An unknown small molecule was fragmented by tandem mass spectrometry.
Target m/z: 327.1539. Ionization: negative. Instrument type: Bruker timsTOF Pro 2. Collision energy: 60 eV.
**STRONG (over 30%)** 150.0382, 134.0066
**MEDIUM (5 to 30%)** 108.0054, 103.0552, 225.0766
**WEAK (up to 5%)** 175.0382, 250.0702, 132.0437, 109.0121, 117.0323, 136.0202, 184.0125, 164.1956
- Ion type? [M-H]-
- For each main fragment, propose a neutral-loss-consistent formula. 250.0702 C16H12NS-, 150.0382 C8H8NS-, 132.0437 C8H6NO-, 108.0054 C6H4S-, 103.0552 C8H7-
- Peak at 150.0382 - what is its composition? C8H8NS-
- What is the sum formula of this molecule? C19H24N2OS
- Double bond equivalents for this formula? 9
- Annotated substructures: amide; primary amine; thioether; benzene ring
- Resolved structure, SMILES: CCSc1ccc(C(C)NC(=O)C(CN)c2ccccc2)cc1
